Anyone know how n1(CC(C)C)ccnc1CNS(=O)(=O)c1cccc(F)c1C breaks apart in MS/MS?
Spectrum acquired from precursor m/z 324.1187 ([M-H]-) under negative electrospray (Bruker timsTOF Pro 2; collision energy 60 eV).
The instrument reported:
peak, m/z, RA, assignment
1, 63.962, 67, O2S-
2, 67.030, 349, C3H3N2-
3, 89.039, 358, C7H5-
4, 95.030, 104, C6H4F-
5, 109.046, 1000, C7H6F-
6, 124.053, 102, 
7, 125.040, 56, 
8, 154.996, 83, 
